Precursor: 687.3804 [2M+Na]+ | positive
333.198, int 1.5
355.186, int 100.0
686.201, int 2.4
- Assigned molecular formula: C16H24N6O2
- Assigned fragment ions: 355.186 C16H24N6NaO2+
- Instrument: Bruker timsTOF Pro 2
- Which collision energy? 20 eV
- CCS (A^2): 238.6
